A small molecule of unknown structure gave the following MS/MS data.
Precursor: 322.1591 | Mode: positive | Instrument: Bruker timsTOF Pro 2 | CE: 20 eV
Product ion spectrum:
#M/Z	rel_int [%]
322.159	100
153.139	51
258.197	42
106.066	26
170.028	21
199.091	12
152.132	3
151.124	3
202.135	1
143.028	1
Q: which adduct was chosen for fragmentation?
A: [M+H]+
Q: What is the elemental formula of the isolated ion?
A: C16H24N3O2S+
Q: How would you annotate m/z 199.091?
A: C9H15N2OS+
Q: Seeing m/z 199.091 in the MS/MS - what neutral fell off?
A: C7H9NO
Q: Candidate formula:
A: C16H23N3O2S
Q: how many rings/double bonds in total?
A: 7
Q: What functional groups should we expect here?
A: sulfone; pyridine; imidazole
Q: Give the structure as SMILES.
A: CCCCn1c(S(=O)(=O)Cc2ncccc2C)nc(C)c1C
